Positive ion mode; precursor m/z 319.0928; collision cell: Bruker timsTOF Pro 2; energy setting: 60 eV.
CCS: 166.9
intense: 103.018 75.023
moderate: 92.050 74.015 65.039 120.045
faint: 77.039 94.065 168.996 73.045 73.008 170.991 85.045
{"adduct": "[M+H]+", "candidate_formulas": "C13H16F2N2O3S (+1.7 ppm), C8H12ClFN10O (-4.0 ppm), C13H19O7P (-4.1 ppm); 73 CHNOPSFCl formulas within 10 ppm", "formula": "C13H16F2N2O3S", "smiles": "CC1(CC(F)F)CN(S(=O)(=O)c2ccc(C(N)=O)cc2)C1"}
